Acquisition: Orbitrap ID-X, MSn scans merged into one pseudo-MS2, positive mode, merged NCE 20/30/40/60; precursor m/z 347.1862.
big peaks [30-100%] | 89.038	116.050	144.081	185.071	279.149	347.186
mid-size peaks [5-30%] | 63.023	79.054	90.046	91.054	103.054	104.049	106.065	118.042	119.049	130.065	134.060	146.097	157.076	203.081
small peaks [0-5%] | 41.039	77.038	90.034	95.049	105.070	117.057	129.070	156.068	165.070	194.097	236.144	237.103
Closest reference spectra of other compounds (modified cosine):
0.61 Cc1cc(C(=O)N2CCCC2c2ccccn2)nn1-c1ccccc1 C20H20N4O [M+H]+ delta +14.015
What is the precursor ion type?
[M+H]+
Possible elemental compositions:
C11H20F2N10O (-0.1 ppm), C17H27FO6 (-0.7 ppm), C21H22N4O (-1.3 ppm), C14H19FN10 (+3.2 ppm), C18H31FOS2 (-3.2 ppm); 22 CHNOPSFCl formulas within 5 ppm
Which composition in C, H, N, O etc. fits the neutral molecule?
C21H22N4O
Proposed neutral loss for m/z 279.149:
C3H4N2
What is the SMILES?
c1(C(=O)NN=Cc2ccc(C(C)C)cc2)cccc(Cn2cccn2)c1
